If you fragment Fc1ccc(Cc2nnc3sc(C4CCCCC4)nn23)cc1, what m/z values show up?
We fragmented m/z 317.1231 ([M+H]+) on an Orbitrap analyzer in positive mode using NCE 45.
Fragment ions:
55.0542 : 1000 [C4H7+] | 83.0854 : 323 [C6H11+] | 83.9902 : 87 | 93.0698 : 55 [C7H9+] | 109.0448 : 52 [C7H6F+] | 193.0228 : 40 | 210.0496 : 61 | 235.0449 : 526 [C10H8FN4S+] | 317.1232 : 590 [C16H18FN4S+]
